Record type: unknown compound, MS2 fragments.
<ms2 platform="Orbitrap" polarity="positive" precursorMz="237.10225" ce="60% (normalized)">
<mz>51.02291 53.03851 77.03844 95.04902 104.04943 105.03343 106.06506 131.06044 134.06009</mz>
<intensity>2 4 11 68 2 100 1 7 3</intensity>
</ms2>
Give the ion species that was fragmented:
[M+H]+
Identify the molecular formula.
C15H12N2O
Compound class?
Indoles and derivatives / Indoles
Name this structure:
N-(1H-indol-5-yl)benzamide
Top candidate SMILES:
O=C(Nc1ccc2[nH]ccc2c1)c1ccccc1
